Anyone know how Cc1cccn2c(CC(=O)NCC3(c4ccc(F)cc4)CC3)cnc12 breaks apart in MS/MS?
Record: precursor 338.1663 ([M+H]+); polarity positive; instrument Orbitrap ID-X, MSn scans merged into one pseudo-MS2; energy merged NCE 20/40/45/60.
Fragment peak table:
m/e	I(rel)
145.0760	100
119.0603	51
149.0760	43
121.0447	39
338.1660	33
75.0229	28
109.0448	28
173.0711	24
